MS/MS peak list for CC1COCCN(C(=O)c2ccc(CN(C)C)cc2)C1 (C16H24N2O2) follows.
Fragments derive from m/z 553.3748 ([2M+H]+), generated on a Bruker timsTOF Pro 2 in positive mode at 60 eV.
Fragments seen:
84.081 7% "C5H10N+"
86.024 2% "C3H4NO2+"
91.054 43% "C7H7+"
114.092 26% "C6H12NO+"
145.099 3%
146.061 4% "C9H8NO+"
161.060 12% "C10H9O2+"
162.092 2% "C10H12NO+"
171.079 2% "C12H11O+"
189.092 6% "C12H13O2+"
202.124 7% "C13H16NO+"
204.139 42% "C13H18NO+"
232.133 100% "C14H18NO2+"
277.193 4% "C16H25N2O2+"
Collision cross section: 238.3
